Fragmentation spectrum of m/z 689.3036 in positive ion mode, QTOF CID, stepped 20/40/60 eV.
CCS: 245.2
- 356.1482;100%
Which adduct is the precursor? [2M+Na]+
Which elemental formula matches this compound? C18H23NO5
